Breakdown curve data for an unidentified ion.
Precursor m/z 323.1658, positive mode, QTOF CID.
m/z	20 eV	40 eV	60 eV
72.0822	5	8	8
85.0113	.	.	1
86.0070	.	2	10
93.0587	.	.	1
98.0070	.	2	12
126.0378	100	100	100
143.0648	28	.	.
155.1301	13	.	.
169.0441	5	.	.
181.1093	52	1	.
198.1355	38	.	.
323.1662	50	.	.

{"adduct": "[M+H]+", "fragments": "198.1355 C8H16N5O+; 181.1093 C8H13N4O+; 155.1301 C7H15N4+; 143.0648 C6H11N2S+; 126.0378 C6H8NS+; 86.0070 C3H4NS+", "formula": "C14H22N6OS", "smiles": "CN(C)CCn1cc(NC(=O)NC(C)(C)c2nccs2)cn1", "name": "3-{1-[2-(dimethylamino)ethyl]-1H-pyrazol-4-yl}-1-[2-(1,3-thiazol-2-yl)propan-2-yl]urea"}
